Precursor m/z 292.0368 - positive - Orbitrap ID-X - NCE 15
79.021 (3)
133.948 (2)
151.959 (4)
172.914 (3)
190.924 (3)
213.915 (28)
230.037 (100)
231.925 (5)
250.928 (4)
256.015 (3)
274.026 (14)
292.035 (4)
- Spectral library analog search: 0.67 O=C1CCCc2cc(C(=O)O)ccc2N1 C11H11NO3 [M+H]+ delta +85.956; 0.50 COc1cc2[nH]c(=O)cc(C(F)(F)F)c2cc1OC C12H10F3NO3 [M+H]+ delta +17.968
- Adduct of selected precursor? [M+H]+
- Which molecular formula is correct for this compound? C14H10ClNO4
- Best-matching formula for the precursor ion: C14H11ClNO4+
- Assign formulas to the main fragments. 274.026 C14H9ClNO3+, 230.037 C13H9ClNO+
